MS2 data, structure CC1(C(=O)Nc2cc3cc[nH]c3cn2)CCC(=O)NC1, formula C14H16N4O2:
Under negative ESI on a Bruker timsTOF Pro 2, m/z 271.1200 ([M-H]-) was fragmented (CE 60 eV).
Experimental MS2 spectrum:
strong (>30%): 158.0361 132.0557 131.0482 130.0406
medium (5-30%): 142.0411 117.0448 116.0374 115.0298
CCS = 166.2
